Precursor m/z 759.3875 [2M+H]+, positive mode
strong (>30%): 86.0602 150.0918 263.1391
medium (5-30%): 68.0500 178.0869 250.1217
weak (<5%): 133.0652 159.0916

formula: C22H25N3O3
fragments: 263.1391 C14H19N2O3+; 250.1217 C17H16NO+; 178.0869 C10H12NO2+; 150.0918 C9H12NO+; 86.0602 C4H8NO+
groups: amide; alcohol; methoxy; secondary amine; benzene ring; indole; pyrrolidine
smiles: COc1ccc(C(CNC(=O)C2CC(O)CN2)c2c[nH]c3ccccc23)cc1
name: 4-hydroxy-N-[2-(1H-indol-3-yl)-2-(4-methoxyphenyl)ethyl]pyrrolidine-2-carboxamide
instrument: Bruker timsTOF Pro 2
collision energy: 60 eV
ccs: 275.5
